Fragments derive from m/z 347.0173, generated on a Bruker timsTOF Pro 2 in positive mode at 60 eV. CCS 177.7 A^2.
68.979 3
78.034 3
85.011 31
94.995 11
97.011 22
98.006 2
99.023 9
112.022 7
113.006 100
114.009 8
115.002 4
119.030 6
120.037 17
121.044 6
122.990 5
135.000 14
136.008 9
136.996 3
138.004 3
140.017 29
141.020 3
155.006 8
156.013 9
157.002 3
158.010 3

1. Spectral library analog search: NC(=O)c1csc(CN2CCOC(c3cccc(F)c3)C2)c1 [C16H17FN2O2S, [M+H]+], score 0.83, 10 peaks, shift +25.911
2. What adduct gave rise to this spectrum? [M+H]+
3. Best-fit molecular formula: C14H13Cl2FN2OS
4. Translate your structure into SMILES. CC(NCc1cc(C(N)=O)cs1)c1cc(F)c(Cl)cc1Cl
